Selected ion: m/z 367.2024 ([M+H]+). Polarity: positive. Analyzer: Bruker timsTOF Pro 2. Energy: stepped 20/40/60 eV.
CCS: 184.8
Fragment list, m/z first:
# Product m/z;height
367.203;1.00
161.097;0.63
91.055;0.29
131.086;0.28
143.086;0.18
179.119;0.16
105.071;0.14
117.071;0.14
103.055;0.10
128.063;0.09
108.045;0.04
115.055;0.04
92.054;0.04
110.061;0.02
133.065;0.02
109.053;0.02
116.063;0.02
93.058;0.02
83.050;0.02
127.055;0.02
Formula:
C22H26N2O3
Annotation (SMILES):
O=C(N1CCC(OCc2ccncc2)C1)C1(c2ccccc2)CCOCC1
Name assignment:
4-({[1-(4-phenyloxane-4-carbonyl)pyrrolidin-3-yl]oxy}methyl)pyridine
